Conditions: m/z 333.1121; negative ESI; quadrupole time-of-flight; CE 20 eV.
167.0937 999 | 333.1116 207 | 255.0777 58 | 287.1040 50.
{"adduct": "[M-H]-", "formula": "C16H19ClN4O2", "rdbe": "9", "smiles": "COC1CN(C(=O)Cc2ccc(C)cc2Cl)CC1c1c[nH]nn1"}
